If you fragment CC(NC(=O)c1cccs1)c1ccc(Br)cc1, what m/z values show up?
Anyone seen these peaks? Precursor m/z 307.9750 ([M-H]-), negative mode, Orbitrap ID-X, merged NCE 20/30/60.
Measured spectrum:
82.9954/100
223.9705/36
307.9738/35
78.9182/21
195.9755/5
40.0187/4
56.9799/4
